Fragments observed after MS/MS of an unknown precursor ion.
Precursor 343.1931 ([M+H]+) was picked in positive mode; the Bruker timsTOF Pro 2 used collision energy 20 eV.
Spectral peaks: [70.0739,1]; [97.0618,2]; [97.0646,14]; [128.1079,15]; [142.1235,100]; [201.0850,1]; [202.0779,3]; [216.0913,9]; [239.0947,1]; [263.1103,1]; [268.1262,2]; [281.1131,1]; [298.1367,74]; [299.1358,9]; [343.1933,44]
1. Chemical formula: C19H23FN4O
2. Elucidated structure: Cc1cc(F)cc2c(NCC3(N(C)C)CCOCC3)c(C#N)cnc12
